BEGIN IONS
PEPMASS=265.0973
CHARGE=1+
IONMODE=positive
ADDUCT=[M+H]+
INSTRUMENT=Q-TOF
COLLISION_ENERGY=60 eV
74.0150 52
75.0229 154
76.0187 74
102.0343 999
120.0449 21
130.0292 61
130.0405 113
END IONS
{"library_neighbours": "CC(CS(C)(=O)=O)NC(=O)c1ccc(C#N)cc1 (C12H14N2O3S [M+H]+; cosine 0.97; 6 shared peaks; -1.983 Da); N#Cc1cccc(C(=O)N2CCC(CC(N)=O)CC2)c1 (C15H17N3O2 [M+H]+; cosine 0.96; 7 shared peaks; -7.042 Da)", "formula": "C16H12N2O2", "precursor_ion": "C16H13N2O2+", "smiles": "N#Cc1cccc(C(=O)N2CCOc3ccccc32)c1"}
